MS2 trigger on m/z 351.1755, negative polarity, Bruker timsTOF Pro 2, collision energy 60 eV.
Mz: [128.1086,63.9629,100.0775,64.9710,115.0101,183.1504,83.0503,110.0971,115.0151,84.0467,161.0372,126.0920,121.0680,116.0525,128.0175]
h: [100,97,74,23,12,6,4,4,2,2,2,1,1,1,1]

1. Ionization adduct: [M-H]-
2. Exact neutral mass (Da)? 352.1821
3. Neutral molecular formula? C18H28N2O3S
4. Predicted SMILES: Cc1ccccc1CS(=O)(=O)NC1CCN(C(=O)CC(C)C)CC1
